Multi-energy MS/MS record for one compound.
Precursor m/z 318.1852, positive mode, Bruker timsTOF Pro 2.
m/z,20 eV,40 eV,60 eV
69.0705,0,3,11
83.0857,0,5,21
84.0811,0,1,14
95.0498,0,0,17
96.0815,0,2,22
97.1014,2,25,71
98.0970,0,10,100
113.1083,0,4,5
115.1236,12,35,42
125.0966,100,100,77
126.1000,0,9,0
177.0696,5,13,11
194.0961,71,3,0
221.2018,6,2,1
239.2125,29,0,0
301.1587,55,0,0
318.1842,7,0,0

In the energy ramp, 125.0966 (C8H13O+) starts as the base peak and 98.0970 (C6H12N+) ends as it.
{"adduct": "[M+H]+", "fragments": "301.1587 C14H25N2O3S+, 239.2125 C14H27N2O+, 125.0966 C8H13O+, 115.1236 C6H15N2+, 98.0970 C6H12N+, 97.1014 C7H13+, 96.0815 C6H10N+, 95.0498 C6H7O+", "formula": "C14H27N3O3S", "smiles": "CC1(C)C(C(=O)N2CCCC(CNS(N)(=O)=O)C2)C1(C)C"}
